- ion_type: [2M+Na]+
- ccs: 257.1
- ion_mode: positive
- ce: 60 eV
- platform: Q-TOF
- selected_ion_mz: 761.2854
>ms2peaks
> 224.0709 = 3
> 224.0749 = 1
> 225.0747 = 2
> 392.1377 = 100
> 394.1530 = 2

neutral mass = 369.1477
formula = C23H19N3O2
fragments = 392.1377 C23H19N3NaO2+, 224.0709 C14H10NO2+
rdbe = 16
groups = amide; nitrile; benzene ring
smiles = CC(NC(=O)c1ccccc1NC(=O)c1ccccc1)c1ccc(C#N)cc1
